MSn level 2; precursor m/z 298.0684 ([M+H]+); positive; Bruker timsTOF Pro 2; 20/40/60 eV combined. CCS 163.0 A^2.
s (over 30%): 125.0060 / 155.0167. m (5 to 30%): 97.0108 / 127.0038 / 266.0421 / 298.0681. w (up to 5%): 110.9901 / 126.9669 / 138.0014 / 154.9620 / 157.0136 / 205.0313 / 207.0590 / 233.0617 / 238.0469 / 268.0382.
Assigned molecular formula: C12H15N3O2S2
Predicted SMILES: CCCc1nnc(SCc2ccsc2C(=O)OC)[nH]1
